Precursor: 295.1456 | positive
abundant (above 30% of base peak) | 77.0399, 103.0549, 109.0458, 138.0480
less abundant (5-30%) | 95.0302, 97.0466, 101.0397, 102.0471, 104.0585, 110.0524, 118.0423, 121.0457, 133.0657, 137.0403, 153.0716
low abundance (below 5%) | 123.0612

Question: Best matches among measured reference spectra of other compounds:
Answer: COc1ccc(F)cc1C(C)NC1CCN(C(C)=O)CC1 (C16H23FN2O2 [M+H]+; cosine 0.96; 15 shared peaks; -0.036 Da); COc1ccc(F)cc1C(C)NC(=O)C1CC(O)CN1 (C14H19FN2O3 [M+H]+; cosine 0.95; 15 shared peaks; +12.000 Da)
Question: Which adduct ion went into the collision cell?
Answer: [M+H]+
Question: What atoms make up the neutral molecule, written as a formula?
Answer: C15H19FN2O3
Question: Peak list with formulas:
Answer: 153.0716 C9H10FO+, 138.0480 C8H7FO+, 137.0403 C8H6FO+, 109.0458 C7H6F+, 97.0466 C6H6F+
Question: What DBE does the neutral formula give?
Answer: 7
Question: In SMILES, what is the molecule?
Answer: COc1ccc(F)cc1C(C)NC(=O)C1CC(=O)N(C)C1
Question: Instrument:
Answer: Bruker timsTOF Pro 2
Question: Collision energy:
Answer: 60 eV
Question: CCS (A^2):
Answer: 173.5
